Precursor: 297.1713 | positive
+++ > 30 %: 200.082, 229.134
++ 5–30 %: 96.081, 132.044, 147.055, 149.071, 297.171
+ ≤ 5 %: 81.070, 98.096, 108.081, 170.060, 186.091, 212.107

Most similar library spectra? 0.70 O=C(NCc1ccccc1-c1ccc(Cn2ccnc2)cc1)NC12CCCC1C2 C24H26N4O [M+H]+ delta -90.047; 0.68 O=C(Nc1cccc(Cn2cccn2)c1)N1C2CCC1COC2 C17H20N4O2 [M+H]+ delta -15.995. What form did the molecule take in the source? [M+H]+. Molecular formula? C17H20N4O. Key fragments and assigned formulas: 229.134 C14H17N2O+; 200.082 C11H10N3O+; 149.071 C8H9N2O+; 132.044 C8H6NO+; 96.081 C6H10N+. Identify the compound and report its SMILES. O=C(Nc1cccc(Cn2ccnc2)c1)N1C2CCC1CC2. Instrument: Orbitrap ID-X. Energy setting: NCE 30.
